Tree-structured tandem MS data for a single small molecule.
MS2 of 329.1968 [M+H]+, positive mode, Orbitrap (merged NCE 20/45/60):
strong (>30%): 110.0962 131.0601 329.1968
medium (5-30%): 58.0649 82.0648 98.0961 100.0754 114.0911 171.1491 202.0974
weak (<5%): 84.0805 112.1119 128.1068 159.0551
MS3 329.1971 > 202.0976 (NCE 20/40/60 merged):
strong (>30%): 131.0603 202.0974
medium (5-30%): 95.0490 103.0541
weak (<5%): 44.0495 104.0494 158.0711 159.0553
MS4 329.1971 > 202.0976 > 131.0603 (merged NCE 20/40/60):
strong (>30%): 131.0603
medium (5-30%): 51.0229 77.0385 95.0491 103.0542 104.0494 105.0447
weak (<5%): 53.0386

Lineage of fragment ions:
C18H25N4O2+ -(C7H13NO)-> C11H12N3O+ -(C3H5NO)-> C8H7N2+
{"formula": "C18H24N4O2", "smiles": "CCN1CCC2OCCN(C(=O)Cc3ccc4cn[nH]c4c3)C2C1"}
